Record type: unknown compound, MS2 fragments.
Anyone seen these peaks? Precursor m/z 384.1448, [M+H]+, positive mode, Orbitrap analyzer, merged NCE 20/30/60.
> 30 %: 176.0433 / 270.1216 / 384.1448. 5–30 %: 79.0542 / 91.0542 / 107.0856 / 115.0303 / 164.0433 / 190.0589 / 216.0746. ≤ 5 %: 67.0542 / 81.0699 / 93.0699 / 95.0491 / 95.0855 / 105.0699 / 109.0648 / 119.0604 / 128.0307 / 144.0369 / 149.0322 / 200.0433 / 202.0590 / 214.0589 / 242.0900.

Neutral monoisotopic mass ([M+H]+): 384.1448 - 1.0073 = 383.1375 Da
Mass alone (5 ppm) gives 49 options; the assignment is C17H17F4N5O, error +1.6 ppm, RDBE 10.
Product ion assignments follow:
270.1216 C13H15F3N3+, loss of C4H3FN2O
176.0433 C6H5F3N3+, loss of C11H13FN2O
164.0433 C5H5F3N3+, loss of C12H13FN2O
107.0856 C8H11+, loss of C9H7F4N5O
79.0542 C6H7+, loss of C11H11F4N5O
Annotated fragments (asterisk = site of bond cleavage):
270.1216 *CC12CCCC1CN(c1ccc(C(F)(F)F)nn1)C2
164.0433 *N(*)c1ccc(C(F)(F)F)nn1
These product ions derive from Fc1cnc(OCC23CCCC2CN(c2ccc(C(F)(F)F)nn2)C3)nc1, molecular formula C17H17F4N5O.
